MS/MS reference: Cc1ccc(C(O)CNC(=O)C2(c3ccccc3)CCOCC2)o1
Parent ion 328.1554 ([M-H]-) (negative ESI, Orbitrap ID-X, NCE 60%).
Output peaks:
41.9980	999
81.0339	392
84.0085	750
159.0807	401
